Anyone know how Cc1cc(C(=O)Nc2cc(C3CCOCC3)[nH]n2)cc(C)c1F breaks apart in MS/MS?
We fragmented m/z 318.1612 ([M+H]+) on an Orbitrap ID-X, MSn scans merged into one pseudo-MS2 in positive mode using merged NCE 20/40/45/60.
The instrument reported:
>30%: [95.0490 / 103.0541 [C8H7+] / 123.0603 [C8H8F+] / 151.0553 [C9H8FO+] / 318.1608 [C17H21FN3O2+]]
5-30%: [51.0229 [C4H3+] / 77.0385 [C6H5+] / 97.0447 / 105.0446 [C6H5N2+] / 141.0709 / 270.1400 [C16H17FN3+] / 282.1400 [C17H17FN3+] / 300.1506 [C17H19FN3O+]]
<5%: [53.0385 [C4H5+] / 102.0463]
